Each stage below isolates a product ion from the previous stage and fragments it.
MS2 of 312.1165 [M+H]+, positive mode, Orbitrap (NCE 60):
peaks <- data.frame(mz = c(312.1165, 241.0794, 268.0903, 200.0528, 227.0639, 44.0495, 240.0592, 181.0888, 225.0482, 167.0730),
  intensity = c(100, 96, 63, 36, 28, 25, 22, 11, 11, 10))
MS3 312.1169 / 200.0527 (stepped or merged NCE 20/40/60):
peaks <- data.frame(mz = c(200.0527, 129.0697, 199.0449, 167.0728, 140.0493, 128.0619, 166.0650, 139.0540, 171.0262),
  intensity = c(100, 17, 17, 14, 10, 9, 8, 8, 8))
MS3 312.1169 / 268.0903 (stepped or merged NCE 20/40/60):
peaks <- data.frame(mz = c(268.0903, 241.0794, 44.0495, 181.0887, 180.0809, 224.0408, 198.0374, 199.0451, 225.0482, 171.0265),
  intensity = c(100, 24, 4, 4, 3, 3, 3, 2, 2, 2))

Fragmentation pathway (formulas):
C17H18N3OS+, minus C2H4O gives C15H14N3S+
- Which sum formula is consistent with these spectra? C17H17N3OS
- Structural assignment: Cc1sc2ncnc(N3CCOCC3)c2c1-c1ccccc1
